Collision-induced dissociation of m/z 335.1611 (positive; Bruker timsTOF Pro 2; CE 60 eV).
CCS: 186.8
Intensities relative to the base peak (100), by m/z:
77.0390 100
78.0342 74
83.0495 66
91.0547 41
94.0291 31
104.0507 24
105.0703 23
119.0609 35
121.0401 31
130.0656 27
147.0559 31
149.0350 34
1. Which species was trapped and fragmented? [M+H]+
2. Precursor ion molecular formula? C17H23N2O5+
3. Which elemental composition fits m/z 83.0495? C5H7O+
4. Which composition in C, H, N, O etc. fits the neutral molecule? C17H22N2O5
5. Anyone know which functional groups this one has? carboxylic acid; amide; pyridine
6. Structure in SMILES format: CCOC1CC(NC(=O)c2ccnc(C(=O)O)c2)C12CCOCC2
